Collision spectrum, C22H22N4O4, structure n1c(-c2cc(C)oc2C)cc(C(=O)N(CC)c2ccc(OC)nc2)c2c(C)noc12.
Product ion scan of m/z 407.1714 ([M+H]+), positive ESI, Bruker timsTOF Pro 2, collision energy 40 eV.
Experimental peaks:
[[380.159, 41] / [379.141, 41] <C20H19N4O4+> / [377.127, 43] <C20H17N4O4+> / [365.137, 59] / [364.120, 38] <C19H16N4O4+> / [363.111, 43] <C19H15N4O4+> / [350.127, 30] / [337.125, 47] / [336.131, 100] / [335.118, 27] <C18H15N4O3+> / [323.110, 27] / [322.111, 43] / [308.108, 26] / [257.093, 73] <C14H13N2O3+> / [215.082, 25] <C12H11N2O2+> / [161.035, 31] <C8H5N2O2+>]
